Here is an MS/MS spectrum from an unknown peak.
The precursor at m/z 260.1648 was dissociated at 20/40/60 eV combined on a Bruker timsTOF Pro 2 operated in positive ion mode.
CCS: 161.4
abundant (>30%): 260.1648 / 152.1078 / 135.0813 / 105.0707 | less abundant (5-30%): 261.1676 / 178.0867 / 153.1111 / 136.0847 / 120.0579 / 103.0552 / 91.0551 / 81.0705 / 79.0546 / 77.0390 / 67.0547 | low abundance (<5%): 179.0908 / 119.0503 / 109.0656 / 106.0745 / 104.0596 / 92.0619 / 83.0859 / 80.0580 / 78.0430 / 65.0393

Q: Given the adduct [M+H]+, what is the neutral mass? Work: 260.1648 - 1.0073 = 259.1575 Da.
The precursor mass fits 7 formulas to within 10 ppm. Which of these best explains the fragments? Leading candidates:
C16H21NO2 +1.1 ppm, 89%
C9H21N7S -1.5 ppm, 33%
C6H19F2N7O2 +2.7 ppm, 65%
C11H22ClN5 +4.4 ppm, 46%
C9H18FN7O +7.1 ppm, 82%
Note: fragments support C16H21NO2 best. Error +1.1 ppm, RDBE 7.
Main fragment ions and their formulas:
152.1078 C9H14NO+, loss of C7H8O
135.0813 C9H11O+, loss of C7H11NO
105.0707 C8H9+, loss of C8H13NO2
79.0546 C6H7+, loss of C10H15NO2
77.0390 C6H5+, loss of C10H17NO2; phenyl
Fragmentation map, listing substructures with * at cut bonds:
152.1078 *CCNC(=O)CC1C=CCC1
135.0813 *CCc1cccc(OC)c1
105.0707 *CCc1cccc(*)c1
79.0546 *CC1C=CCC1
Thus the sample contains 2-(cyclopent-2-en-1-yl)-N-[2-(3-methoxyphenyl)ethyl]acetamide (C16H21NO2), drawn as COc1cccc(CCNC(=O)CC2C=CCC2)c1.
Because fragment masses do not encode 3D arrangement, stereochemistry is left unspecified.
